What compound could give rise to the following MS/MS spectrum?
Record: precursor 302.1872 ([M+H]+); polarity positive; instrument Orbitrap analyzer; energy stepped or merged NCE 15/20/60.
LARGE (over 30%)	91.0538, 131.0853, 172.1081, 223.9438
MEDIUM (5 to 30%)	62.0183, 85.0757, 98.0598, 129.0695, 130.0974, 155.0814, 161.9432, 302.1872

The [M+H]+ assignment implies a neutral mass of 302.1872 - 1.0073 = 301.1799 Da.
Mass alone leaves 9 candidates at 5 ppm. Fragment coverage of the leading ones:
C10H23N9S +0.7 ppm, 74%
C14H24FN3O3 -0.8 ppm, 56%
C8H25FN7O2P +2.6 ppm, 35%
C17H23N3O2 +3.0 ppm, 82%
m/z 98.0598 is explained by C17H23N3O2 as C5H8NO+; no subformula of C10H23N9S matches it.
Given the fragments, C17H23N3O2 is the most plausible formula (+3.0 ppm; RDBE 8).
Interpreting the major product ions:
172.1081 C7H14N3O2+, loss of C10H10
131.0853 C10H11+, loss of C7H13N3O2
130.0974 C5H12N3O+, loss of C12H12O
129.0695 C10H9+, loss of C7H15N3O2
98.0598 C5H8NO+, loss of C12H16N2O
91.0538 C7H7+, loss of C10H17N3O2; benzyl/tropylium
85.0757 C4H9N2+, loss of C13H15NO2
Annotated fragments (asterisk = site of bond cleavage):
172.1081 *NC(=O)CN1CCNC(=O)CC1
131.0853 *C1CCCc2ccccc21
129.0695 *C1CCCc2ccccc21
98.0598 *CCNC(=O)CC*
Our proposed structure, O=C1CCN(CC(=O)NC2CCCc3ccccc32)CCN1, matches the formula C17H23N3O2.
Stereochemical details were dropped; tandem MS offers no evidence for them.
